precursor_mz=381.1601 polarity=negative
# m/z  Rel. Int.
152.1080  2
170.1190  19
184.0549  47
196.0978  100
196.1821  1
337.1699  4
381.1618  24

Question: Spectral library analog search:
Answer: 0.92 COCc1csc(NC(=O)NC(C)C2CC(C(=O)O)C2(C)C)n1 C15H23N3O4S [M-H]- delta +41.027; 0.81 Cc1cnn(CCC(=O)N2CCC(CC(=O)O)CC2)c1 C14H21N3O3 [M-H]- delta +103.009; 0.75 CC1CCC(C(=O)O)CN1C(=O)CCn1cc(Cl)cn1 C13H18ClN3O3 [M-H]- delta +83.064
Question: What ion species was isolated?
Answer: [M-H]-
Question: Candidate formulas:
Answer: C17H26N4O4S (-0.3 ppm), C20H25F3N2S (-4.4 ppm), C14H28Cl2N6O2 (+6.0 ppm), C11H24FN8O4P (+8.3 ppm); 90 CHNOPSFCl formulas within 10 ppm
Question: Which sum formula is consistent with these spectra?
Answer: C17H26N4O4S
Question: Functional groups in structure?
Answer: carboxylic acid; urea
Question: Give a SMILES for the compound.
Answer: CC(NC(=O)Nc1nnc(C2CCOCC2)s1)C1CC(C(=O)O)C1(C)C
Question: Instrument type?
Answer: Bruker timsTOF Pro 2
Question: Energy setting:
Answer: 20 eV
Question: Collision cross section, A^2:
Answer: 201.6
